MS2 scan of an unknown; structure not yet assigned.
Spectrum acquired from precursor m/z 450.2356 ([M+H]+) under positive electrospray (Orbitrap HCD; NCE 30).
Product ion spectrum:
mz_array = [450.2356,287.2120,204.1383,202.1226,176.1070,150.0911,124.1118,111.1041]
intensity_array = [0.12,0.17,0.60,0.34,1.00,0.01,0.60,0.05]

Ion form [M+H]+; neutral M computed as 450.2356 - 1.0073 = 449.2283.
Taking C24H30F3N3O2 from the 67 candidates at 5 ppm (-1.5 ppm error, RDBE 10).
Diagnostic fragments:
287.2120 C18H27N2O+, loss of C6H4F3NO
204.1383 C13H18NO+, loss of C11H13F3N2O
202.1226 C13H16NO+, loss of C11H15F3N2O
176.1070 C11H14NO+, loss of C13H17F3N2O
124.1118 C8H14N+, loss of C16H17F3N2O2
111.1041 C7H13N+, loss of C17H18F3N2O2
Hence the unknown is FC(F)(F)c1ccc(OC2CCN(C3CCN(CCOc4ccccc4)CC3)CC2)nc1, corresponding to C24H30F3N3O2.
